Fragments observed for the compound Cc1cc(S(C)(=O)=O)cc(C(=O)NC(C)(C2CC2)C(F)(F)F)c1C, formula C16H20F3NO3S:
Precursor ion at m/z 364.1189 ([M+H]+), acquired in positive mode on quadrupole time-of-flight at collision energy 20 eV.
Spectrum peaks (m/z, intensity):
364.1196, 100% (C16H21F3NO3S+); 344.1132, 4% (C16H20F2NO3S+); 230.0668, 4%; 228.0694, 53% (C10H14NO3S+); 213.0407, 2%; 211.0430, 36% (C10H11O3S+); 185.0643, 4%; 137.0583, 4% (C6H8F3+); 117.0517, 5% (C6H7F2+)
